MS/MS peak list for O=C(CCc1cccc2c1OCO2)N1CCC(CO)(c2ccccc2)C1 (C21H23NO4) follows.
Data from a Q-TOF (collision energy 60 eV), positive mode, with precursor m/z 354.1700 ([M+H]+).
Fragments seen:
strong (>30%): 91.0549 [C7H7+] 135.0448 [C8H7O2+]
medium (5-30%): 68.0508 [C4H6N+] 77.0396 [C6H5+] 79.0554 [C6H7+] 105.0341 [C7H5O+] 119.0501 [C8H7O+] 128.0630 [C10H8+] 131.0862 [C10H11+] 132.0826 [C9H10N+] 143.0864 [C11H11+] 160.1130 [C11H14N+]
weak (<5%): 115.0550 [C9H7+] 117.0580 [C8H7N+] 131.0501 [C9H7O+] 149.0608 [C9H9O2+]
CCS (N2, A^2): 184.0
